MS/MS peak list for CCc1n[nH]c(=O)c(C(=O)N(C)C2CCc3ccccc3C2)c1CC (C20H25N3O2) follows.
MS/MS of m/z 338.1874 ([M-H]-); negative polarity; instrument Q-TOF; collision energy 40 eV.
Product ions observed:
123.0559/28; 136.0641/91; 151.0879/999; 208.1096/231
